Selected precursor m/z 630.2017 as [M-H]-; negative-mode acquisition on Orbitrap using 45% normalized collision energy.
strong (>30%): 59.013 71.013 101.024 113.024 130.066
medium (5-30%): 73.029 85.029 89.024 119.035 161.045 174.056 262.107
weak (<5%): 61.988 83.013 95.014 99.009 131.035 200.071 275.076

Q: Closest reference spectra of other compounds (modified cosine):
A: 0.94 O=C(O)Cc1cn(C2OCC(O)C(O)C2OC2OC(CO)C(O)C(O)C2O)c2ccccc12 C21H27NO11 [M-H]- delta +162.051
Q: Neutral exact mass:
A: 631.2112
Q: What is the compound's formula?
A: C27H37NO16
Q: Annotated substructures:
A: carboxylic acid; alcohol; glycoside; benzene ring; indole
Q: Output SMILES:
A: O=C(O)Cc1cn(C2OCC(OC3OC(CO)C(O)C(O)C3O)C(O)C2OC2OC(CO)C(O)C(O)C2O)c2ccccc12
